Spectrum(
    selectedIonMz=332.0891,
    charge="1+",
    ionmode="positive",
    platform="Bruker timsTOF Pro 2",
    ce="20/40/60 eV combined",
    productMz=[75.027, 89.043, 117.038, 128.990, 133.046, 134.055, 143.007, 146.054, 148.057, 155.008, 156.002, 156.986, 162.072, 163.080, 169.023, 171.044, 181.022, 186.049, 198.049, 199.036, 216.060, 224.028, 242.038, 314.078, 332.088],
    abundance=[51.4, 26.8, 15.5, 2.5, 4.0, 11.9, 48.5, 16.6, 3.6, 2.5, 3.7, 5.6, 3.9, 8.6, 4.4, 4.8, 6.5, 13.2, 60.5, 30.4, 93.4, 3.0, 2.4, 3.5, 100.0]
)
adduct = [M+H]+
formula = C15H19ClFNO2S
smiles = C(=O)(CC(C)SC)NC1CCOC1c1ccc(Cl)c(F)c1
